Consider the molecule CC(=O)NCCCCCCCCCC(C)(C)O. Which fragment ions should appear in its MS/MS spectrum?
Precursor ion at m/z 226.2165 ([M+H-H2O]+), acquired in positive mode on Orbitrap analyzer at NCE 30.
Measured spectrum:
55.0540 44 C4H7+
57.0697 16 C4H9+
60.0442 42 C2H6NO+
69.0696 84 C5H9+
72.0441 25 C3H6NO+
83.0853 40 C6H11+
97.1010 37 C7H13+
184.2062 100 C12H26N+
